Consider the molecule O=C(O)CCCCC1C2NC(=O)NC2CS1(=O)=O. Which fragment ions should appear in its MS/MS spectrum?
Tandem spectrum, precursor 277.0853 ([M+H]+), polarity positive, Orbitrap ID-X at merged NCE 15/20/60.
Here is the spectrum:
s (above 30% of base peak)	259.0746 [C10H15N2O4S+]
m (5-30%)	44.0492 [C2H6N+]; 97.0393 [C4H5N2O+]; 111.0549 [C5H7N2O+]; 122.0961 [C8H12N+]; 165.1022 [C9H13N2O+]; 277.0853 [C10H17N2O5S+]
w (below 5%)	94.0648 [C6H8N+]; 105.0695 [C8H9+]; 123.0550 [C6H7N2O+]; 136.0628 [C7H8N2O+]; 231.0801 [C9H15N2O3S+]
